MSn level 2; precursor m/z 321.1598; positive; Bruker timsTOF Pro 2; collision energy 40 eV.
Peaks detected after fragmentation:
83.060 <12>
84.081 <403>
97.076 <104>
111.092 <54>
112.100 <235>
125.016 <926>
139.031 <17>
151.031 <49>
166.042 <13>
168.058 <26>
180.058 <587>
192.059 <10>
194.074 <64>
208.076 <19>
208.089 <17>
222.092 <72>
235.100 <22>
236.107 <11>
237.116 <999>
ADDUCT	[M+H]+
NEUTRAL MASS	320.1516
FORMULA	C15H21ClN6
GROUPS	tertiary amine, benzene ring, piperazine, aryl chloride
SMILES	CC(c1nnnn1C)N1CCN(Cc2cccc(Cl)c2)CC1
